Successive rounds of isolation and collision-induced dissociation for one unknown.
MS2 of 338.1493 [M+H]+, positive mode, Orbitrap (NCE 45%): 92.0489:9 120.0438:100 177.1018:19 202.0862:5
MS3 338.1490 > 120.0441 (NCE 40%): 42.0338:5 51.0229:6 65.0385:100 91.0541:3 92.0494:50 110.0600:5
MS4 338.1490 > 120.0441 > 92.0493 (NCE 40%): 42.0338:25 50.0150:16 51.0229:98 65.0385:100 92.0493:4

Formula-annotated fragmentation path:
C19H20N3O3+ -(C12H14N2O2)-> C7H6NO+ -(CO)-> C6H6N+
1. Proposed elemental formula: C19H19N3O3
2. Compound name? 6-methyl-N-{3-[(2-oxo-2H-chromen-4-yl)amino]propyl}nicotinamide
3. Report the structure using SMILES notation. Cc1ccc(C(=O)NCCCNc2cc(=O)oc3ccccc23)cn1
